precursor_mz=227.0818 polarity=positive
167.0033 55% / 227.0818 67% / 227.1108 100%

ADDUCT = [M+H-H2O]+
NEUTRAL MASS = 244.0848
CANDIDATE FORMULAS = C13H12N2O3 (+1.2 ppm), C10H13FN2O4 (-3.5 ppm), C9H16F3O2P (+4.5 ppm); 10 CHNOPSFCl formulas within 5 ppm
FORMULA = C13H12N2O3
INSTRUMENT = Orbitrap ID-X
COLLISION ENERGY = NCE 20%
